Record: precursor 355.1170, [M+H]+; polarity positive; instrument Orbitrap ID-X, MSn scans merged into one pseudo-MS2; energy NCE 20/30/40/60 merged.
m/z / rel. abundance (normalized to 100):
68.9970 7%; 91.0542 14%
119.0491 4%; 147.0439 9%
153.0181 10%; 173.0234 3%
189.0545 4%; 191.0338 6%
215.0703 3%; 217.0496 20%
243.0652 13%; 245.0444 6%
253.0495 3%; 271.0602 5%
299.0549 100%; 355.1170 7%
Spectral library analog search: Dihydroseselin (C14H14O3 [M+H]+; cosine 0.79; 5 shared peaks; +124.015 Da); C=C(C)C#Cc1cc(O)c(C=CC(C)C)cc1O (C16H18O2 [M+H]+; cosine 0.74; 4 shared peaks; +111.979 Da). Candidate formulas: C19H13F3N4 (+1.4 ppm), C20H18O6 (-1.7 ppm), C10H22ClF3N4O2S (-1.9 ppm), C15H18F4O5 (+1.9 ppm), C11H12F2N10O2 (-4.4 ppm); 51 CHNOPSFCl formulas within 5 ppm. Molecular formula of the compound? C20H18O6. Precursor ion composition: C20H19O6+. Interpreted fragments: 299.0549 C16H11O6+; 243.0652 C14H11O4+; 91.0542 C7H7+. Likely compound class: Phenylpropanoids and polyketides > Isoflavonoids. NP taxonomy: Shikimates and Phenylpropanoids / Isoflavonoids / Isoflavones. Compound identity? Licoisoflavone A. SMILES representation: C(C)(C)=CCc1c(O)ccc(-c2coc3cc(O)cc(O)c3c2=O)c1O.
